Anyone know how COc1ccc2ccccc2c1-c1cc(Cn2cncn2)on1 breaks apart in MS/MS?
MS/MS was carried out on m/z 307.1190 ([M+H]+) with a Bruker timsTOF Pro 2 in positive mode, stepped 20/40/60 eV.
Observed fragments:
- over 30%: 167.073 [C12H9N+]; 194.061 [C13H8NO+]; 195.068; 210.092 [C14H12NO+]; 307.119 [C17H15N4O2+]
- 5 to 30%: 166.065 [C12H8N+]; 193.077; 247.098 [C15H11N4+]
Collision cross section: 181.5
